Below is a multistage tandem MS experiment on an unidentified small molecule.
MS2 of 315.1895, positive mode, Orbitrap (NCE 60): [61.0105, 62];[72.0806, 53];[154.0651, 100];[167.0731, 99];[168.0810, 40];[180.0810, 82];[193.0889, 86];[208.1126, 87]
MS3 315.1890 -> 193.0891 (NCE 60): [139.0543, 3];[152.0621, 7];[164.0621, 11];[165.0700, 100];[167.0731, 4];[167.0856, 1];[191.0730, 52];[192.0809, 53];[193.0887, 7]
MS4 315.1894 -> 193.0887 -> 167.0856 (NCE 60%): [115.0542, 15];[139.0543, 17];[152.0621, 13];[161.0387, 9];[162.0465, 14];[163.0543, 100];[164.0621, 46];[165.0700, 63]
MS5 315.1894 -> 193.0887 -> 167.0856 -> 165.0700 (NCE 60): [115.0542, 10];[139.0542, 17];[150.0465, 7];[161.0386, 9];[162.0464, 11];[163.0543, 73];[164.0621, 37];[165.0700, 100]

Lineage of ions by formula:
C19H27N2S+ -(C5H16NS)-> C14H11N+ -(CN)-> C13H11+ -(H2)-> C13H9+
{"adduct": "[M+H]+", "formula": "C19H26N2S", "class": "Quinolines and derivatives / Indoloquinolines", "smiles": "CCCN1CC(CSC)CC2c3cccc4[nH]cc(c34)CC21", "name": "pergolide"}
